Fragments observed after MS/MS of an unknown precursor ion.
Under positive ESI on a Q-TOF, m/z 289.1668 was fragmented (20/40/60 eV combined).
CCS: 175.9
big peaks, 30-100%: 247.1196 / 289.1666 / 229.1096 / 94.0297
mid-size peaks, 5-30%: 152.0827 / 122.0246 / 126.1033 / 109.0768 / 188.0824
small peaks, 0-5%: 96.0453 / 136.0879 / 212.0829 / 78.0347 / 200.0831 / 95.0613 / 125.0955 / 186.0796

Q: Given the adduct [M+H]+, what is the neutral mass? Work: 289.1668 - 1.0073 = 288.1595 Da.
Q: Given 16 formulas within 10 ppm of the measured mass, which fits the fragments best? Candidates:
C13H25N2O3P -2.6 ppm, 95%
C15H20N4O2 +3.1 ppm, 98%
C10H21ClN8 +6.1 ppm, 98%
Fragment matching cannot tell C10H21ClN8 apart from C15H20N4O2; the correct formula is C15H20N4O2 (+3.1 ppm, RDBE 8).
Fragments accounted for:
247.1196 C12H15N4O2+, loss of propene (C3H6)
229.1096 C12H13N4O+, loss of C3H8O
152.0827 C7H10N3O+, loss of C8H11NO
136.0879 C7H10N3+, loss of C8H11NO2
126.1033 C6H12N3+, loss of C9H9NO2
122.0246 C6H4NO2+, loss of C9H17N3
109.0768 C6H9N2+, loss of C9H12N2O2
96.0453 C5H6NO+, loss of C10H15N3O
94.0297 C5H4NO+, loss of C10H17N3O
The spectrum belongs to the C15H20N4O2 compound Cc1nn(C)c(C)c1NC(=O)c1cccc(OC(C)C)n1.
